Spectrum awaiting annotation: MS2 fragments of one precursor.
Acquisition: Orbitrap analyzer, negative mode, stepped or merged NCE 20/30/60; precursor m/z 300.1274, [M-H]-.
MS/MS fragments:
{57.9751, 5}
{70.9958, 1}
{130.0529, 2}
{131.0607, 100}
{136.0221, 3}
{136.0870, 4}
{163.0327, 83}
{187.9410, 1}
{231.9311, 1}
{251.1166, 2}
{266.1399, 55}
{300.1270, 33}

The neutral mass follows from [M-H]- as 300.1274 + 1.0073 = 301.1347 Da.
Q: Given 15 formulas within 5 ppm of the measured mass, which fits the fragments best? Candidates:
C12H17F2N5O2 -1.2 ppm, 42%
C13H21FN3O2P -2.9 ppm, 73%
C14H21ClFN3O -3.5 ppm, 73%
C15H19N5S -4.8 ppm, 99%
No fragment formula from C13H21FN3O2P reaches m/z 57.9751, yet C15H19N5S explains it as CNS-.
The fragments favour C15H19N5S (-4.8 ppm; RDBE 9).
Identify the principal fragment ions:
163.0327 C8H7N2S-, loss of C7H11N3
136.0870 C7H10N3-, loss of C8H8N2S
57.9751 CNS-, loss of C14H18N4
Matched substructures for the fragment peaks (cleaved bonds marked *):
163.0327 *NC(=S)Nc1ccc(C)cc1
136.0870 *N(C)c1nc(C)cnc1C
Identified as Cc1ccc(NC(=S)NN(C)c2nc(C)cnc2C)cc1 (molecular formula C15H19N5S).
